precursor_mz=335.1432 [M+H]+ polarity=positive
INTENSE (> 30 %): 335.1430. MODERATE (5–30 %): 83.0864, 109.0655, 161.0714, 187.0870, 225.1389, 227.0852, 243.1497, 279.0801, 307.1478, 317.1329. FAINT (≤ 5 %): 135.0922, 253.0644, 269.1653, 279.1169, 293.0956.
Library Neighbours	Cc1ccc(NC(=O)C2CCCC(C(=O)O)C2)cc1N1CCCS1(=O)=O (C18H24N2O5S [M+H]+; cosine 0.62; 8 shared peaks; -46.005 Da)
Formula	C17H22N2O3S
Fragments	317.1329 C17H21N2O2S+; 307.1478 C16H23N2O2S+; 279.0801 C13H15N2O3S+; 243.1497 C15H19N2O+; 227.0852 C10H15N2O2S+; 187.0870 C11H11N2O+; 161.0714 C9H9N2O+; 109.0655 C7H9O+
Neutral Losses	H2O (water) to 317.1329; CO (carbon monoxide) to 307.1478
Smiles	c1cc(NC(=O)C2(C)CC(=C)C2)cc(N2CCCS2(=O)=O)c1C
Name	N-[3-(1,1-dioxo-1lambda6,2-thiazolidin-2-yl)-4-methylphenyl]-1-methyl-3-methylidenecyclobutane-1-carboxamide
Instrument	Bruker timsTOF Pro 2
Collision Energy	20 eV
Ccs	182.3
